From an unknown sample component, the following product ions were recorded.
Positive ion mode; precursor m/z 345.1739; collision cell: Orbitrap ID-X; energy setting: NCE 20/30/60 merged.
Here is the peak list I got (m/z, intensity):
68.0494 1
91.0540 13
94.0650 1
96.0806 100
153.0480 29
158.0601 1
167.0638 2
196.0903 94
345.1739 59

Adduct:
[M+H]+
Suggest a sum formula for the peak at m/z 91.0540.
C7H7+
Proposed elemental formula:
C18H24N4OS
Suggested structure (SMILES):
Cc1nnc(C2CCN(CC(=O)Nc3ccc(C)c(C)c3)CC2)s1
